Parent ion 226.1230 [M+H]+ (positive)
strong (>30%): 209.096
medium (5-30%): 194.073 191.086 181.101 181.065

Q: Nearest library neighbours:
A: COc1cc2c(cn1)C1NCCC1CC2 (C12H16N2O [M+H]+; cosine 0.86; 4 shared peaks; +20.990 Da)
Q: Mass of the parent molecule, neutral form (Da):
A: 225.1154
Q: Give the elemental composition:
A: C15H15NO
Q: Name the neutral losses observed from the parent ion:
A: H3N (ammonia) to 209.096
Q: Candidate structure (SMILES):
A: NC1CC1c1ccc(-c2cccc(O)c2)cc1
Q: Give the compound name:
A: OG-L002
Q: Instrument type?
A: Orbitrap ID-X
Q: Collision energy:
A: NCE 15%
